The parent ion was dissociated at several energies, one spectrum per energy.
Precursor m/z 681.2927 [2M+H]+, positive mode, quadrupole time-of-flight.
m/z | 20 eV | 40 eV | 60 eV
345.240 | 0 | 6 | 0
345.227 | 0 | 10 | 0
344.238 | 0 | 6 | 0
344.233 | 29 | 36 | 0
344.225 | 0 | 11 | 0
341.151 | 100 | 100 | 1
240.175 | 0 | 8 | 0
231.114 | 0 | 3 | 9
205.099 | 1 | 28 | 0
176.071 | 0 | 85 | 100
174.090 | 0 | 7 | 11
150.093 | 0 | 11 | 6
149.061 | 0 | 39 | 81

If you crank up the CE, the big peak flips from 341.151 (C19H21N2O4+) to 176.071 (C10H10NO2+).
Q: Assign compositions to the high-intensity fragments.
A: 341.151 C19H21N2O4+, 205.099 C11H13N2O2+, 176.071 C10H10NO2+, 174.090 C11H12NO+, 149.061 C9H9O2+
Q: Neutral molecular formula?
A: C19H20N2O4
Q: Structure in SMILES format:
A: O=C(NCc1ccc2c(c1)OCCO2)N1CCc2ccc(O)cc2C1
